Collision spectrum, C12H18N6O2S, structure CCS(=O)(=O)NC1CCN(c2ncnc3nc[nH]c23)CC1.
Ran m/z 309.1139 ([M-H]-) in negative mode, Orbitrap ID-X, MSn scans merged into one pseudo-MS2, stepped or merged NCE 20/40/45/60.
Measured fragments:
mz,intensity,formula
61.970,19,NOS-
63.962,37,O2S-
78.973,43,HNO2S-
79.981,55,H2NO2S-
90.010,11,
92.025,7,
107.036,20,
108.013,31,C2H6NO2S-
117.021,22,C5HN4-
119.036,13,C5H3N4-
133.039,14,C5H3N5-
134.047,70,C5H4N5-
144.032,8,C6H2N5-
146.047,47,C6H4N5-
160.063,5,C7H6N5-
172.063,15,C8H6N5-
188.094,7,C9H10N5-
200.094,65,C10H10N5-
217.121,75,C10H13N6-
309.114,100,C12H17N6O2S-
